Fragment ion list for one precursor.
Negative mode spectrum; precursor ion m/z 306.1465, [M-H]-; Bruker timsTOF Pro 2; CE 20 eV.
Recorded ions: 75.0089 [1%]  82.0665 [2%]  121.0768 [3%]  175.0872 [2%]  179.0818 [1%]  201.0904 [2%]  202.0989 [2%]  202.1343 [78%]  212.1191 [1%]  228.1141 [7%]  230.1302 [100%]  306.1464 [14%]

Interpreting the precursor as [M-H]- gives M = 306.1465 + 1.0073, i.e. 307.1538 Da.
Accurate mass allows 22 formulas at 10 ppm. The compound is C15H21N3O4 (+1.9 ppm, 7 rings plus double bonds).
Main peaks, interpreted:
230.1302 C13H16N3O-, loss of C2H4O3
228.1141 C13H14N3O-, loss of C2H6O3
202.1343 C12H16N3-, loss of C3H4O4
Annotated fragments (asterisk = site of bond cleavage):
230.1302 *CC1(*)CCCN1C(=O)c1cc(C)nnc1CC
228.1141 *CC1(*)CCCN1C(=O)c1cc(C)nnc1CC
Correct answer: CCc1nnc(C)cc1C(=O)N1CCCC1(COC)C(=O)O with formula C15H21N3O4
